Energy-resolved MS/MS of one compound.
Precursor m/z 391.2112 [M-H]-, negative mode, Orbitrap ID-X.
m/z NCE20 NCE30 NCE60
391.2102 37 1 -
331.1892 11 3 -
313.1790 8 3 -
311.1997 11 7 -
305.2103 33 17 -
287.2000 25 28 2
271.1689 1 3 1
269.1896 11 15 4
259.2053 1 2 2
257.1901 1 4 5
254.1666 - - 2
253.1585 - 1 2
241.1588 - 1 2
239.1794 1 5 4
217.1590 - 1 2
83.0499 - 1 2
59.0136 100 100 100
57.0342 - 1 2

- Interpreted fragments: 331.1892 C20H27O4-; 311.1997 C21H27O2-; 305.2103 C19H29O3-; 287.2000 C19H27O2-; 269.1896 C19H25O-; 59.0136 C2H3O2-
- MolecularFormula: C22H32O6
- Which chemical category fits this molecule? Diterpenoids
- Natural-product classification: Terpenoids > Diterpenoids > Labdane diterpenoids
- SMILES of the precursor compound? CC(=O)OCC(=CC(=O)O)CCC1C(C=O)=CC(O)C2C(C)(C)CCCC12C
